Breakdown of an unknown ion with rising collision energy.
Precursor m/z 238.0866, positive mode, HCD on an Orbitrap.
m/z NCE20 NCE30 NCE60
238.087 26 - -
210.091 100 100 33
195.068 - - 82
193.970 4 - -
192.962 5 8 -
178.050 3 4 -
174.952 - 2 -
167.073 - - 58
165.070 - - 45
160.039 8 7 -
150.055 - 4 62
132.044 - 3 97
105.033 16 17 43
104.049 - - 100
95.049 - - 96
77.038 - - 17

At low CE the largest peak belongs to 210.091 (C14H12NO+); by high CE, 104.049 (C7H6N+) is largest.
Precursor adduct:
[M+H-H2O]+
Chemical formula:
C15H13NO3
Candidate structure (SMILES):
Nc1c(CC(=O)O)cccc1C(=O)c1ccccc1
Exam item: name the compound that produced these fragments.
Amfenac
